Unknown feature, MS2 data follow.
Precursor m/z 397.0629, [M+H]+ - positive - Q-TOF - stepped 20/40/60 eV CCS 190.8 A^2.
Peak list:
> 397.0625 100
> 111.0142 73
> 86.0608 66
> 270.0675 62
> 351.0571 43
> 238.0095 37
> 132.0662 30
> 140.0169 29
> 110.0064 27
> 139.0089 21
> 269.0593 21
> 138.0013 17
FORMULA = C17H17ClN2O5S
SMILES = O=C(O)C1COCCN1C(=O)Cc1csc(COc2ccc(Cl)cc2)n1
